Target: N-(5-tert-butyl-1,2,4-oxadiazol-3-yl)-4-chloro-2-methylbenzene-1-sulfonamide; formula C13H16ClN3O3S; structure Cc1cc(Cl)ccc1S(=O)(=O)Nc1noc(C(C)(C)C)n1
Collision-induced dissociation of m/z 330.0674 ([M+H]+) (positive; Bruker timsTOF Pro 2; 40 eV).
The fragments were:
89.039 7
99.000 4
125.016 100
140.027 3
141.011 3
141.090 3
146.072 6
147.080 19
153.022 4
172.982 2
182.049 7
188.978 2
Collision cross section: 174.6
